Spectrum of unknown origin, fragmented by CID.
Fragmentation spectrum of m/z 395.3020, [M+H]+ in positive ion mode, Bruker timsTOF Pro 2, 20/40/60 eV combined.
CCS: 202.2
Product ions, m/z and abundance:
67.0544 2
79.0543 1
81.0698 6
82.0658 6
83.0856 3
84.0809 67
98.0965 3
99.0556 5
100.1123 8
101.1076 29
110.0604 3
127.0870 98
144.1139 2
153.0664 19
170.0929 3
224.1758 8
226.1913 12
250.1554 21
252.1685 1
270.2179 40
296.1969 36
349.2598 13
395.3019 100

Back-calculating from [M+H]+, 395.3020 - 1.0073 yields a neutral mass of 394.2947 Da.
At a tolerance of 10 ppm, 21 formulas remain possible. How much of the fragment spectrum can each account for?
C21H38N4O3 +0.8 ppm, 100%
C14H38N10OS -0.9 ppm, 96%
C17H34N10O +7.7 ppm, 85%
Fragment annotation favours C21H38N4O3, with a +0.8 ppm error and RDBE of 5.
Major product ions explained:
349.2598 C19H33N4O2+, loss of ethanol (C2H6O)
296.1969 C15H26N3O3+, loss of C6H13N
270.2179 C14H28N3O2+, loss of C7H11NO
250.1554 C13H20N3O2+, loss of C8H19NO
226.1913 C12H24N3O+, loss of C9H15NO2
153.0664 C7H9N2O2+, loss of C14H30N2O
127.0870 C6H11N2O+, loss of C15H28N2O2
101.1076 C5H13N2+, loss of C16H26N2O3
84.0809 C5H10N+, loss of C16H29N3O3; tetrahydropyridinium (piperidine type)
We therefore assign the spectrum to CCOC1CCCCC1NC(=O)N1CCC(NC(=O)NC2CCCCC2)CC1, a compound of formula C21H38N4O3.
